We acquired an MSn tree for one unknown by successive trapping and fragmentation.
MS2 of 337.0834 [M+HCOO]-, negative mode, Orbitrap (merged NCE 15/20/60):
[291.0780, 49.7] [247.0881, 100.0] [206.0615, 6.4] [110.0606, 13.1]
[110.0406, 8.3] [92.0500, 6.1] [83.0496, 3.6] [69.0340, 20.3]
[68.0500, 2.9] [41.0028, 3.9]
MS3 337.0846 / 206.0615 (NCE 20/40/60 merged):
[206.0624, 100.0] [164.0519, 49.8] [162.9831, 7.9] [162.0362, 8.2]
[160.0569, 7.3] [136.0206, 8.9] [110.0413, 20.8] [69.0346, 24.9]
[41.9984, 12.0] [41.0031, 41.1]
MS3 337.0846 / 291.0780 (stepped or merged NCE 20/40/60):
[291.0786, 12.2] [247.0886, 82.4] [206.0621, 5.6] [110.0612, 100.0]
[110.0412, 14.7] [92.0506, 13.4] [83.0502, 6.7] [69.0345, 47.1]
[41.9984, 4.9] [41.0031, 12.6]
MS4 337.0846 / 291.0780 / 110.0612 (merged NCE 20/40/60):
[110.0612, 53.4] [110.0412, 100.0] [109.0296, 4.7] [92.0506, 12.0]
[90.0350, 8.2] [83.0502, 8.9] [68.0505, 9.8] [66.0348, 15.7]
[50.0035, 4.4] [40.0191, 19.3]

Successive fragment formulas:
C15H14FN2O6-, minus CH2O2 gives C14H12FN2O4-, minus C8H4FNO3 gives C6H8NO-
Question: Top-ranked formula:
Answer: C14H13FN2O4
Question: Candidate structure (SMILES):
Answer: Cc1noc(C)c1CC(=O)Nc1ccc(F)c(C(=O)O)c1
